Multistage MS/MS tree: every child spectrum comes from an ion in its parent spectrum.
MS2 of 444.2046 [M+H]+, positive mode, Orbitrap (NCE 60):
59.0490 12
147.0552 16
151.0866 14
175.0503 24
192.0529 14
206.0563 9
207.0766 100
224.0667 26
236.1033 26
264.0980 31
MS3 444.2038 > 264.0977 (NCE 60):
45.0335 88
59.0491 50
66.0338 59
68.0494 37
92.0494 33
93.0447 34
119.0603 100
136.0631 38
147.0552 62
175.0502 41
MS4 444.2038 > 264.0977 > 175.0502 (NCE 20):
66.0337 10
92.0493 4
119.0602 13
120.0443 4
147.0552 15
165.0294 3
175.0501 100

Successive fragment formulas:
C22H27FN5O4+ -(C10H13FN2)-> C12H14N3O4+ -(C3H7NO2)-> C9H7N2O2+
- Formula: C22H26FN5O4
- Top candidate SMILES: Cn1c(=O)n(C)c(=O)c2cc(C(=O)N3CCN(c4ccccc4F)CC3)n(CCOC)c21
